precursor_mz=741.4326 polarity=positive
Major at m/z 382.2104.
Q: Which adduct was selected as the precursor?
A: [2M+Na]+
Q: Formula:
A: C20H29N3O3
Q: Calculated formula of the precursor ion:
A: C40H58N6NaO6+
Q: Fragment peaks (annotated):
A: 382.2104 C20H29N3NaO3+
Q: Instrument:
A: Bruker timsTOF Pro 2
Q: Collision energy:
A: 40 eV
Q: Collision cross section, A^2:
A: 272.7
